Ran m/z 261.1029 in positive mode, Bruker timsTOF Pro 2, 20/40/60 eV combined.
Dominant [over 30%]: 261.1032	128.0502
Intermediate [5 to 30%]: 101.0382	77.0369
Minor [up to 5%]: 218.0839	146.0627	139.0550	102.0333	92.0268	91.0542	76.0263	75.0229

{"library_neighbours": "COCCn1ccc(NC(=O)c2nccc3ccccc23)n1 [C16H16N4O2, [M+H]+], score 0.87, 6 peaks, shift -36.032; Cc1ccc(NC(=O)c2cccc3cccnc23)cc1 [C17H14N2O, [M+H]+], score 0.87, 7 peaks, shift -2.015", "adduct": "[M+H-H2O]+", "candidate_formulas": "C10H19F4O2P (+1.1 ppm), C17H14N2O2 (+2.4 ppm), C16H19ClO2 (-4.2 ppm); 28 CHNOPSFCl formulas within 10 ppm", "formula": "C17H14N2O2", "diagnostic_ions": "77.0369 = phenyl", "rdbe": "12", "smiles": "COc1ccc(NC(=O)c2nccc3ccccc23)cc1", "name": "N-(4-methoxyphenyl)isoquinoline-1-carboxamide"}
